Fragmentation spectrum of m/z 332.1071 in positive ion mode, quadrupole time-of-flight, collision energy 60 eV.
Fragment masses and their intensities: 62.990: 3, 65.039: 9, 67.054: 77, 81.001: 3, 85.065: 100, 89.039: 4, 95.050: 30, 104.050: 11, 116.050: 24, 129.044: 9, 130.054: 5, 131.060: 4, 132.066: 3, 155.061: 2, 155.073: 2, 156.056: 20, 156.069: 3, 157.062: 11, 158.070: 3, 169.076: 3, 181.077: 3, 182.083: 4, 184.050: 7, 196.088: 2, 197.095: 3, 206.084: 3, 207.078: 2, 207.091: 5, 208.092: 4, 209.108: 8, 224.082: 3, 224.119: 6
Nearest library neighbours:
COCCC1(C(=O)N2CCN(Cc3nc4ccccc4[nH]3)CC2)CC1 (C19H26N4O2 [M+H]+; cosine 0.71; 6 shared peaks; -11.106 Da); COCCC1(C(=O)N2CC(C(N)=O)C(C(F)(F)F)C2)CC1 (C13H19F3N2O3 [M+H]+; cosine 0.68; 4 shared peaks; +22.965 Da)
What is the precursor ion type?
[M+H]+
Neutral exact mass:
331.0991
Top-ranked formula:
C16H17N3O3S
Which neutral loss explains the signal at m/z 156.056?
C7H12O3S
Ring/double-bond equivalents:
10
Annotated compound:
4-[5-(1-methanesulfonylcyclopentyl)-1,2,4-oxadiazol-3-yl]-1H-indole
Any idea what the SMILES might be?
CS(=O)(=O)C1(c2nc(-c3cccc4[nH]ccc34)no2)CCCC1
